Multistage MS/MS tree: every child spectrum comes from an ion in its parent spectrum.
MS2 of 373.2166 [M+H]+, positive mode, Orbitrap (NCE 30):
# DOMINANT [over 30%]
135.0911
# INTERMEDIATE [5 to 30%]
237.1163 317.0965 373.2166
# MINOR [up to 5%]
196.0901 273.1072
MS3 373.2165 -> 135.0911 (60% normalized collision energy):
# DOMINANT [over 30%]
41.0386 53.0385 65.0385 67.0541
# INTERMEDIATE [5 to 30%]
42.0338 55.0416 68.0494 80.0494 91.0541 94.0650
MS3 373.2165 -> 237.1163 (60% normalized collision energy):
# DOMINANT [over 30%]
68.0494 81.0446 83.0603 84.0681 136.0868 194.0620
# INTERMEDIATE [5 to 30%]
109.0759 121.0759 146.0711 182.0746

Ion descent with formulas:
C19H29N6S+ -(C11H18N4S)-> C8H11N2+
C19H29N6S+ -(C8H12N2)-> C11H17N4S+
Question: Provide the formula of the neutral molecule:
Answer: C19H28N6S
Question: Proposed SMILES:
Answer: CSc1nc(C)c(C)c(N2CCN(Cc3c4c(nn3C)CCC4)CC2)n1
